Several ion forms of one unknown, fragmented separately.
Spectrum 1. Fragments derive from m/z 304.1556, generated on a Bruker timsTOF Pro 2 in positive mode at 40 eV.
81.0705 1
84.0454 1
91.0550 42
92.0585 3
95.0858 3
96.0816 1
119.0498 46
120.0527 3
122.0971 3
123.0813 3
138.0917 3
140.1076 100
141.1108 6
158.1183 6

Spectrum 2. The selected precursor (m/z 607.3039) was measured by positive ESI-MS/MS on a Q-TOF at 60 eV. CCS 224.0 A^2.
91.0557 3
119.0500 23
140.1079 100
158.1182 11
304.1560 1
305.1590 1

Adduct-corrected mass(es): 303.1483 from 304.1556 as [M+H]+, 303.1483 from 607.3039 as [2M+H]+.
formula	C17H21NO4
fragments	from the [2M+H]+ precursor, 158.1182 C8H16NO2+, 140.1079 C8H14NO+, 119.0500 C8H7O+, 91.0557 C7H7+
smiles	O=C(O)CCC1CCCCN1C(=O)C1COc2ccccc21
